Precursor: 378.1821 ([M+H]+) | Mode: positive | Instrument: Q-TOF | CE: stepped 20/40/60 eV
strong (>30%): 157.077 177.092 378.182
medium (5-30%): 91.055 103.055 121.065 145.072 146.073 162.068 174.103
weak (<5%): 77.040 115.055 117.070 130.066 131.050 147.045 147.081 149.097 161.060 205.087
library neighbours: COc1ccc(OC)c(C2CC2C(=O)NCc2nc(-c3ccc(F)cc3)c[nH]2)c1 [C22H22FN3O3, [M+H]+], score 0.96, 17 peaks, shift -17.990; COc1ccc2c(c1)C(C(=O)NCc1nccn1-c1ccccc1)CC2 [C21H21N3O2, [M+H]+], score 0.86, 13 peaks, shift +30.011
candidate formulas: C22H23N3O3 (+2.3 ppm), C20H25F2N3S (+2.9 ppm), C22H23F4N (-4.9 ppm), C14H30F2NO6P (-8.1 ppm); 73 CHNOPSFCl formulas within 10 ppm
formula: C22H23N3O3
precursor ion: C22H24N3O3+
fragments: 177.092 C11H13O2+, 174.103 C10H12N3+, 162.068 C8H8N3O+, 157.077 C10H9N2+, 146.073 C8H8N3+, 121.065 C8H9O+, 103.055 C8H7+, 91.055 C7H7+
name: 2-(2,5-dimethoxyphenyl)-N-[(5-phenyl-1H-imidazol-2-yl)methyl]cyclopropane-1-carboxamide
smiles: c1ccc(-c2cnc(CNC(=O)C3CC3c3cc(OC)ccc3OC)[nH]2)cc1
